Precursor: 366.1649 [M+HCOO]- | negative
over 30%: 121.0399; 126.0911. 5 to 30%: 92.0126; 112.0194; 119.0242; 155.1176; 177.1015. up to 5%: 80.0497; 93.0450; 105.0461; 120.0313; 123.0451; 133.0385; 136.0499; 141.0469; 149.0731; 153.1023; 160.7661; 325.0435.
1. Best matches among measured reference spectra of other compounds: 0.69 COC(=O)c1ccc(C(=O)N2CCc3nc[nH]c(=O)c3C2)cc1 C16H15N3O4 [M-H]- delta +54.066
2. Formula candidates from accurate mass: C14H22F3N3O2 (+0.9 ppm), C11H24ClN7O2 (-4.1 ppm), C7H19F4N9O (+5.7 ppm), C12H21F6N3 (+8.5 ppm); 25 CHNOPSFCl formulas within 10 ppm
3. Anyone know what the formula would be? C14H22F3N3O2
4. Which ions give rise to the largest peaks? 155.1176 C8H15N2O-, 153.1023 C8H13N2O-, 141.0469 C6H6FN2O-, 126.0911 C7H12NO-, 121.0399 C6H5N2O-, 105.0461 C6H5N2-, 93.0450 C5H5N2-, 92.0126 C5H2NO-
5. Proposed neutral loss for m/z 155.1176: C7H8F3NO3
6. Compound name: (3S,4S)-1-[2-(cyclopentylcarbamoyl)ethyl]-4-(trifluoromethyl)pyrrolidine-3-carboxamide
7. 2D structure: NC(=O)C1CN(CCC(=O)NC2CCCC2)CC1C(F)(F)F
8. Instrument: Bruker timsTOF Pro 2
9. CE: 60 eV
10. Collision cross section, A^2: 176.6
